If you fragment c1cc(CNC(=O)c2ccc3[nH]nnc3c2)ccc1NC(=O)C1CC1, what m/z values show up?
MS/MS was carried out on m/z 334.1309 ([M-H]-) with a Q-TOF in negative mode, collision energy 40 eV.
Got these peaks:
118.041 100 C6H4N3-
161.047 42 C7H5N4O-
90.036 12 C6H4N-
117.033 4 C8H5O-
